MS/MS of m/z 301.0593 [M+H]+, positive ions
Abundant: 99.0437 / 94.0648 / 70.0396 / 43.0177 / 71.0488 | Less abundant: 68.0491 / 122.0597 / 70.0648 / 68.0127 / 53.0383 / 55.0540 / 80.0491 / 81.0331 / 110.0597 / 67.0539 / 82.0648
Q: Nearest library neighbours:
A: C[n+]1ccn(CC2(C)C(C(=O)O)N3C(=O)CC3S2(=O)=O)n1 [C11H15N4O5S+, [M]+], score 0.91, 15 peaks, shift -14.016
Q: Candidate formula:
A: C10H12N4O5S
Q: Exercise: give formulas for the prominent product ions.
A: 99.0437 C5H7O2+; 70.0396 C2H4N3+; 43.0177 C2H3O+
Q: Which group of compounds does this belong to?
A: Carboxylic acids and derivatives / Amino acids, peptides, and analogues
Q: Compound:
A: Tazobactam
Q: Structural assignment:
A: CC1(Cn2ccnn2)C(C(=O)O)N2C(=O)CC2S1(=O)=O
Q: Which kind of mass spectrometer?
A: Orbitrap ID-X
Q: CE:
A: 60% (normalized)
